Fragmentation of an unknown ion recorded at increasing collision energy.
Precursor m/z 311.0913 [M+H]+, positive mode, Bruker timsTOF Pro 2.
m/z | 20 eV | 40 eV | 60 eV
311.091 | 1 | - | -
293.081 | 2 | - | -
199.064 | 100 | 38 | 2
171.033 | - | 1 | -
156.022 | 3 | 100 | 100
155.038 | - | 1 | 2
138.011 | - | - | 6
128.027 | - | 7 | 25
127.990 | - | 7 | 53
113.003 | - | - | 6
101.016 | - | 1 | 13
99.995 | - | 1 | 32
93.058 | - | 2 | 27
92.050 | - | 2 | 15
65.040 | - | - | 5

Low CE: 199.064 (C9H12ClN2O+) most intense. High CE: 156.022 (C7H7ClNO+) most intense.
Fragments: 199.064 C9H12ClN2O+, 156.022 C7H7ClNO+, 128.027 C6H7ClN+, 127.990 C5H3ClNO+, 99.995 C4H3ClN+, 93.058 C6H7N+, 92.050 C6H6N+
Formula: C13H15ClN4O3
Smiles: CCn1cc(Cl)cc1C(=O)NCCn1cnc(C(=O)O)c1
Name: 1-{2-[(4-chloro-1-ethyl-1H-pyrrol-2-yl)formamido]ethyl}-1H-imidazole-4-carboxylic acid
